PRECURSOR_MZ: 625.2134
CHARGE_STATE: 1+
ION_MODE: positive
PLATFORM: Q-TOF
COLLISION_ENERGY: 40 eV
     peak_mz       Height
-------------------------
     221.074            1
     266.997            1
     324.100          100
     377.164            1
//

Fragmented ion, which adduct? [2M+Na]+
Q: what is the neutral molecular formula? C17H16FNO3
